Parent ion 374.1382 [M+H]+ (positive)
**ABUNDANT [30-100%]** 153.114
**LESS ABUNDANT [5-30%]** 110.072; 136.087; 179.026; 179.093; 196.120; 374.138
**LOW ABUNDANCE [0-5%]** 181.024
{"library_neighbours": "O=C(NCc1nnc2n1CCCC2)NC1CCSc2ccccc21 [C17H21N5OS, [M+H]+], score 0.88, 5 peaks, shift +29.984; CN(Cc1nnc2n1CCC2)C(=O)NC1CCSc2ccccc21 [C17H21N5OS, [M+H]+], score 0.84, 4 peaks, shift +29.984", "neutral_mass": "373.1306", "candidate_formulas": "C18H20ClN5O2 (+1.0 ppm), C13H25FNO8P (+2.0 ppm), C17H28NO2PS2 (+2.7 ppm), C17H25Cl2N3O2 (-3.9 ppm); 93 CHNOPSFCl formulas within 10 ppm", "formula": "C18H20ClN5O2", "precursor_ion": "C18H21ClN5O2+", "fragments": "196.120 C8H14N5O+, 179.093 C8H11N4O+, 153.114 C7H13N4+, 136.087 C7H10N3+, 110.072 C5H8N3+", "smiles": "CC(NC(=O)NC(C)c1nnc2n1CCC2)c1cc2cc(Cl)ccc2o1", "name": "1-[1-(5-chloro-1-benzofuran-2-yl)ethyl]-3-(1-{5H,6H,7H-pyrrolo[2,1-c][1,2,4]triazol-3-yl}ethyl)urea", "instrument": "Bruker timsTOF Pro 2", "collision_energy": "20 eV", "ccs": "184.4"}
